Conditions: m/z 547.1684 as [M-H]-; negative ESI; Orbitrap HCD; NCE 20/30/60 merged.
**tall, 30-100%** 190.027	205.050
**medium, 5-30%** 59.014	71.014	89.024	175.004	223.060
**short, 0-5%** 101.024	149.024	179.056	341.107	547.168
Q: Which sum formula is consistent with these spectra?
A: C23H32O15
Q: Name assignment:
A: Sibiricose A6
Q: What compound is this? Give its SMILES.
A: COc1cc(C=CC(=O)OC2C(O)C(CO)OC2(CO)OC2OC(CO)C(O)C(O)C2O)cc(OC)c1O
